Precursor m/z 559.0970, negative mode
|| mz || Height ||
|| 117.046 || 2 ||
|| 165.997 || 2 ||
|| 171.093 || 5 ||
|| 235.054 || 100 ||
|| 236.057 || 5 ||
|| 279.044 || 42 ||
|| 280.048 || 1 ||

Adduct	[2M-H]-
Neutral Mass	280.0518
Formula	C12H12N2O4S
Fragments	279.044 C12H11N2O4S-
Groups	carboxylic acid; nitrile; sulfonamide; benzene ring; pyrrolidine
Name	1-(4-cyanobenzenesulfonyl)pyrrolidine-3-carboxylic acid
Smiles	c1(C#N)ccc(S(=O)(=O)N2CCC(C(=O)O)C2)cc1
Instrument	Bruker timsTOF Pro 2
Collision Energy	40 eV
Ccs	212.6
